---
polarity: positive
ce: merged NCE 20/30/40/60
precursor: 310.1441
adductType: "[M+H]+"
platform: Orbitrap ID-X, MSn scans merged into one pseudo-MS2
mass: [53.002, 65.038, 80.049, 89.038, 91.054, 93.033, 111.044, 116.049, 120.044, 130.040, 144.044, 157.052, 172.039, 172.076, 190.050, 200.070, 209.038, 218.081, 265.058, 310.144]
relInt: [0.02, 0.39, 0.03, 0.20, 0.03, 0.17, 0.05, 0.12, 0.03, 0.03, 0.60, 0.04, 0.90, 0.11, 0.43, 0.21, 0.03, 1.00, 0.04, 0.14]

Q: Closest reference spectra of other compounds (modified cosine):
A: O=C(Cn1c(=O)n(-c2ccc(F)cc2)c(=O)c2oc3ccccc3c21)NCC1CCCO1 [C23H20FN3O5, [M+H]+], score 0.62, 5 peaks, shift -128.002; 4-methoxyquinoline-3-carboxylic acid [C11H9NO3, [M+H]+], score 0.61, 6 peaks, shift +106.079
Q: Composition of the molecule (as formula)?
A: C19H19NO3
Q: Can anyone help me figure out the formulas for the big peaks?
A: 218.081 C12H12NO3+; 200.070 C12H10NO2+; 190.050 C10H8NO3+; 172.039 C10H6NO2+; 144.044 C9H6NO+; 93.033 C6H5O+; 89.038 C7H5+; 65.038 C5H5+
Q: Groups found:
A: imide, benzene ring
Q: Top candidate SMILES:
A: C1C2C3C=CC(C12)C1C(=O)N(c2ccccc2OCC)C(=O)C31
